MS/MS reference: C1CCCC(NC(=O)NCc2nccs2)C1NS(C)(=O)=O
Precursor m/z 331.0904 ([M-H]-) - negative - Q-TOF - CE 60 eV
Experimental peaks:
m/z & int & ion \\
63.9615 & 16 & O2S- \\
78.9852 & 10 & CH3O2S- \\
93.9966 & 35 & CH4NO2S- \\
176.0619 & 29 & C6H12N2O2S- \\
191.0862 & 100 & C7H15N2O2S- \\
CCS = 184.3
